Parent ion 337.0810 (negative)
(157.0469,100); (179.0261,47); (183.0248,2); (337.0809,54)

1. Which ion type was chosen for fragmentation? [M-H]-
2. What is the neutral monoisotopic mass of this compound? 338.0878
3. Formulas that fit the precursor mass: C8H16Cl2N10O (-0.8 ppm), C16H13F3N2O3 (+1.3 ppm), C9H20ClFN2O8 (-2.8 ppm), C14H18F3O4P (-3.6 ppm), C10H18ClF3N2O5 (+7.8 ppm); 100 CHNOPSFCl formulas within 10 ppm
4. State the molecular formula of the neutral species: C16H13F3N2O3
5. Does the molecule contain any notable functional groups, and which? amide; benzene ring; aryl fluoride
6. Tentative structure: NC(=O)c1cc(NC(=O)Cc2cccc(OC(F)F)c2)ccc1F
7. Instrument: Bruker timsTOF Pro 2
8. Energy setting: 20 eV
9. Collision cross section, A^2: 177.7
